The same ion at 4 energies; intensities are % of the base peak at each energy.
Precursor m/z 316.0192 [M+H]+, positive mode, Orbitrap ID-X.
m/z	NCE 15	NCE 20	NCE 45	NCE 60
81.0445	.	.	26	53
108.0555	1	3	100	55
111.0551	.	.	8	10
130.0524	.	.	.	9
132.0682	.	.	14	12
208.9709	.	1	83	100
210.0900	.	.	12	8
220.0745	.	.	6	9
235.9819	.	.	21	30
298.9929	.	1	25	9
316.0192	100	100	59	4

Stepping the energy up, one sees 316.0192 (C13H11BrN5+) lose its lead to 208.9709 (C8H6BrN2+).
1. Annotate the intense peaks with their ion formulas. 298.9929 C13H8BrN4+, 235.9819 C9H7BrN3+, 208.9709 C8H6BrN2+, 108.0555 C5H6N3+, 81.0445 C4H5N2+
2. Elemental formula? C13H10BrN5
3. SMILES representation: N(Cc1ncccn1)c1ncnc2ccc(Br)cc12
4. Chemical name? 6-bromo-N-[(pyrimidin-2-yl)methyl]quinazolin-4-amine
